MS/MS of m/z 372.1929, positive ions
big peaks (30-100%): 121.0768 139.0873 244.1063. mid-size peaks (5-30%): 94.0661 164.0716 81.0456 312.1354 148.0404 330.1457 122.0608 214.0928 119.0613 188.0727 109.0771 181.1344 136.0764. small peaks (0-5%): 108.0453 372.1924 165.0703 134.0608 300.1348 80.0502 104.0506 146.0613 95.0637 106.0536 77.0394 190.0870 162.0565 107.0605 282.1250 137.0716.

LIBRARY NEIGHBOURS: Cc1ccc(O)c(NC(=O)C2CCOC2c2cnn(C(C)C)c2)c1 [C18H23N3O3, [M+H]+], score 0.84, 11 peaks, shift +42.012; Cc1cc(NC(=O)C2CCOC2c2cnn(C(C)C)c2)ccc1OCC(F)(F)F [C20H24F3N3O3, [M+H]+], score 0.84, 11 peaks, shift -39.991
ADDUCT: [M+H]+
CANDIDATE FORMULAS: C20H31ClFNS (+1.7 ppm), C20H25N3O4 (+3.0 ppm), C12H24F3N7O3 (-9.8 ppm); 58 CHNOPSFCl formulas within 10 ppm
FORMULA: C20H25N3O4
PRECURSOR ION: C20H26N3O4+
FRAGMENTS: 139.0873 C7H11N2O+; 121.0768 C7H9N2+; 94.0661 C6H8N+
SMILES: CC(C)n1cc(C2OCCC2C(=O)Nc2ccc(OC3COC3)cc2)cn1
INSTRUMENT: Bruker timsTOF Pro 2
COLLISION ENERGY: 40 eV
CCS: 198.0
